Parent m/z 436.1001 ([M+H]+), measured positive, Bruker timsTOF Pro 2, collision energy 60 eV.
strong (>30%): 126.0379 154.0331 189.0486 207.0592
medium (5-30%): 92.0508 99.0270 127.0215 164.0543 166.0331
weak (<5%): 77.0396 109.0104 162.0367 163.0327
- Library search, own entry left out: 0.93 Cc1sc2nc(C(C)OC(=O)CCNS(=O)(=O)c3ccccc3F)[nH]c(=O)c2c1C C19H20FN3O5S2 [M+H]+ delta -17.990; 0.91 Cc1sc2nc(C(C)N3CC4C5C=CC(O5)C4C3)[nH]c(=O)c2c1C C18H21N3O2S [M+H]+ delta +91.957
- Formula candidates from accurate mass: C19H21N3O5S2 (+1.3 ppm), C14H19ClF5N5OS (+2.1 ppm), C17H12F3N7O4 (+5.8 ppm), C12H19ClF4N7O2P (-7.9 ppm); 265 CHNOPSFCl formulas within 10 ppm
- Write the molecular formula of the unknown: C19H21N3O5S2
- Which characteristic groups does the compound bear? ester, sulfonamide, benzene ring, thiophene, pyrimidine
- Which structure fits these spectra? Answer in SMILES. Cc1sc2nc(C(C)OC(=O)CCNS(=O)(=O)c3ccccc3)[nH]c(=O)c2c1C
